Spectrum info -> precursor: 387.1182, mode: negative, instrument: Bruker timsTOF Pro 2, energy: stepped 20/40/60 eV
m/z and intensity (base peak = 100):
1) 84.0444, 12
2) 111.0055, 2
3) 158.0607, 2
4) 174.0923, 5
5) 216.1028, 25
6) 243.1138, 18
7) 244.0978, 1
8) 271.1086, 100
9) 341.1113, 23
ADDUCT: [M+HCOO]-
NEUTRAL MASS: 342.1191
FRAGMENTS: 341.1113 C16H16F3N2O3-, 271.1086 C15H15N2O3-, 243.1138 C14H15N2O2-, 216.1028 C13H14NO2-, 174.0923 C11H12NO-, 84.0444 C4H6NO-
FORMULA: C16H17F3N2O3
RDBE: 8
SMILES: O=C1CCCN1Cc1ccc(C(=O)N2CC(O)(C(F)(F)F)C2)cc1
